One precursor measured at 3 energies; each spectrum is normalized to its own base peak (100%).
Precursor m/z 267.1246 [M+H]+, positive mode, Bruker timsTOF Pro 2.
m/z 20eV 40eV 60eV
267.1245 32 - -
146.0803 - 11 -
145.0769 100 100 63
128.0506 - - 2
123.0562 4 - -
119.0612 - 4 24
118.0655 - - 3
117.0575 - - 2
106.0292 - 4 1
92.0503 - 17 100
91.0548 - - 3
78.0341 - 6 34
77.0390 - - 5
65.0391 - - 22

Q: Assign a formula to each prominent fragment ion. 145.0769 C9H9N2+, 119.0612 C7H7N2+, 78.0341 C5H4N+. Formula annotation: C15H14N4O. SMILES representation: CC(NC(=O)c1ccccn1)c1nc2ccccc2[nH]1.
